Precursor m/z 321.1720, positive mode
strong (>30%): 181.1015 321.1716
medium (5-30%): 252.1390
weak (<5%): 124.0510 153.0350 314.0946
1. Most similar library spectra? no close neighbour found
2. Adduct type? [M+H]+
3. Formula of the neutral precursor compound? C19H20N4O
4. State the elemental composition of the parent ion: C19H21N4O+
5. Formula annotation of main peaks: 252.1390 C17H18NO+, 181.1015 C14H13+
6. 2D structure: c1cc(-c2cccc(C)c2)ccc1CNC(=O)CCn1cncn1
7. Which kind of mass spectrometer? Bruker timsTOF Pro 2
8. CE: 20 eV
9. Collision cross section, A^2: 173.2
